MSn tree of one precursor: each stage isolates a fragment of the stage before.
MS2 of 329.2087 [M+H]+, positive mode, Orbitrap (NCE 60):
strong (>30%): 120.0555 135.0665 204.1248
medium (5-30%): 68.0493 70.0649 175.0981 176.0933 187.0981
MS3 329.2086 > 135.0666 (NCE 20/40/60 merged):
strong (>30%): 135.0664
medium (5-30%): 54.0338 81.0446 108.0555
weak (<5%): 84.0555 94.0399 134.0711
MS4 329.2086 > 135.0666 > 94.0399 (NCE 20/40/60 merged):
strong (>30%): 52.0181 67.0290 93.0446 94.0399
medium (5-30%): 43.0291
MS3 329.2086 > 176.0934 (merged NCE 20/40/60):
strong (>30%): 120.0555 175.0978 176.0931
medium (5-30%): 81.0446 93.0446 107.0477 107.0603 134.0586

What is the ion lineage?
C17H25N6O+ -(C11H18N2O)-> C6H7N4+ -(C2H3N)-> C4H4N3+
C17H25N6O+ -(C9H15NO)-> C8H10N5+
1. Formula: C17H24N6O
2. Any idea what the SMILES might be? c1cc2nccn2nc1NC1CCN(C(=O)NC2CCCC2C)C1
